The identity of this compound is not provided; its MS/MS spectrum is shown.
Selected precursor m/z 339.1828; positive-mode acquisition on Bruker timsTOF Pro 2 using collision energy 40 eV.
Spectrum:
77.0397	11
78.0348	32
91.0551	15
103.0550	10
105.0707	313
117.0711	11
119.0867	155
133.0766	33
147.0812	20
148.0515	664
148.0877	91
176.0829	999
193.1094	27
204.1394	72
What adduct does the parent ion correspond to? [M+H]+
Formula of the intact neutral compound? C19H22N4O2
Annotation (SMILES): Cc1ccc(CCC(=O)NCCCn2nc3ccccn3c2=O)cc1
